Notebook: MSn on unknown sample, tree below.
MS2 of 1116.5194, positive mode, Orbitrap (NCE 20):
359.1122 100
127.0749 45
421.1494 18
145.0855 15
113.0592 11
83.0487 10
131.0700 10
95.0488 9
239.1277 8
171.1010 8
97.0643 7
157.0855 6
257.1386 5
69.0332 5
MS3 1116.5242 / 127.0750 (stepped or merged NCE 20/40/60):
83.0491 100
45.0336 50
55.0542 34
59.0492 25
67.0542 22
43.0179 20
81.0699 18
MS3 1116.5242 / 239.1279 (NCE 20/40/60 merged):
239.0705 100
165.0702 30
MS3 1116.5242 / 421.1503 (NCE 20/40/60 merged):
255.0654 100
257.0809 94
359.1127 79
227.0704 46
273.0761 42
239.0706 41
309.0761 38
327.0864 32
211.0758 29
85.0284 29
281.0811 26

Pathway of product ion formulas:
C53H82NO24+, minus C46H71NO22 gives C7H11O2+
C53H82NO24+, minus C40H63NO20 gives C13H19O4+
Which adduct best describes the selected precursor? [M+NH4]+
Based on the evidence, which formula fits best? C53H78O24
Based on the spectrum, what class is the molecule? Carbohydrates and carbohydrate conjugates
SMILES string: C1(C)OC(OC2C(=O)c3c(cc4cc(OC5CC(OC6CC(O)C(O)C(C)O6)C(OC)C(C)O5)c(C)c(O)c4c3O)CC2C(OC)C(=O)C(O)C(C)O)CC(OC2CC(OC3CC(C)(O)C(O)C(C)O3)C(O)C(C)O2)C1O
